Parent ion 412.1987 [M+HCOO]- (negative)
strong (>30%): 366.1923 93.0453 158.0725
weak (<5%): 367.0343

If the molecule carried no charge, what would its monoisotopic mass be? 367.2008. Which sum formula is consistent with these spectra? C20H25N5O2. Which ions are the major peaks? 366.1923 C20H24N5O2-, 158.0725 C9H8N3-, 93.0453 C5H5N2-. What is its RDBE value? 11. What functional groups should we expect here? amide, pyridine, piperidine, pyrazole. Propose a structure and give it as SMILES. Cc1c(C(=O)NC2CCN(C(=O)C3CC3)CC2C)cnn1-c1ccncc1. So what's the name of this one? N-(1-cyclopropanecarbonyl-3-methylpiperidin-4-yl)-5-methyl-1-(pyridin-4-yl)-1H-pyrazole-4-carboxamide. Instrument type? Bruker timsTOF Pro 2. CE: 20/40/60 eV combined. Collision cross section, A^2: 285.0.
